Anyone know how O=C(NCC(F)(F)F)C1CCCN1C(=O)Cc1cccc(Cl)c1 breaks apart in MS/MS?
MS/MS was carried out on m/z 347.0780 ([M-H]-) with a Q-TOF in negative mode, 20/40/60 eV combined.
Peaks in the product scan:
[195.0749, 100] <C7H10F3N2O->, [175.0691, 12] <C7H9F2N2O->, [150.9953, 10] <C8H4ClO->,
[68.9959, 7] <CF3->, [347.0792, 6] <C15H15ClF3N2O2->
CCS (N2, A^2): 175.7
